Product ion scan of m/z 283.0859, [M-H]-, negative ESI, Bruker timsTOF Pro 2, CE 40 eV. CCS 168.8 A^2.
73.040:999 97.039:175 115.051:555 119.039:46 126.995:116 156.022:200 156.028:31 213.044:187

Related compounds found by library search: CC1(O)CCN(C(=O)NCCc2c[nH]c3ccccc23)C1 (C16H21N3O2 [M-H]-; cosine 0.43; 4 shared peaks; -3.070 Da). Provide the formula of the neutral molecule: C13H17ClN2O3. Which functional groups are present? amide; benzene ring; aryl chloride. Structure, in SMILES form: c1(CNC(=O)CNC(C)=O)ccc(Cl)cc1OCC. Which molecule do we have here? N-[(4-chloro-2-ethoxyphenyl)methyl]-2-acetamidoacetamide.
